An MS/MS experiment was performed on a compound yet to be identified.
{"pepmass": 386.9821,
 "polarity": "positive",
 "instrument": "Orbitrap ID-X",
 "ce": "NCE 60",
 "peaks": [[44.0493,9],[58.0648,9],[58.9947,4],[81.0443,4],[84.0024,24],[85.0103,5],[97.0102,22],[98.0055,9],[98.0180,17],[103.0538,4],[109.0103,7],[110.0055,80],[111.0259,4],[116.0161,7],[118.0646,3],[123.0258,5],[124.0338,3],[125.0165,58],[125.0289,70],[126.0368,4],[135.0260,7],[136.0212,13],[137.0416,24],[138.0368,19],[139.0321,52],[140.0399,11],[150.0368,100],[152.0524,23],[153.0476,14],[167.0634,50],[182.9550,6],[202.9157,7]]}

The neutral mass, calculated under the [M+H]+ assumption, is 386.9821 - 1.0073 = 385.9748 Da.
Elemental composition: C14H15BrN2O2S2, -2.6 ppm, RDBE 8.
Fragment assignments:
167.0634 C8H11N2S+, loss of C6H5BrO2S
152.0524 C8H10NS+, loss of C6H6BrNO2S
150.0368 C8H8NS+, loss of C6H8BrNO2S
138.0368 C7H8NS+, loss of C7H8BrNO2S
137.0416 C8H9S+, loss of C6H7BrN2O2S
125.0165 C5H5N2S+, loss of C9H11BrO2S
110.0055 C5H4NS+, loss of C9H12BrNO2S
97.0102 C5H5S+, loss of C9H11BrN2O2S
84.0024 C4H4S+, loss of C10H12BrN2O2S
Suggested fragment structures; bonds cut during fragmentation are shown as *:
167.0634 *NN=C(c1cccs1)C(C)C
152.0524 *N=C(c1cccs1)C(C)C
150.0368 *N=C(c1cccs1)C(C)C
125.0165 *NN=C(*)c1cccs1
Answer: C14H15BrN2O2S2, CC(C)C(=NNS(=O)(=O)c1ccc(Br)cc1)c1cccs1
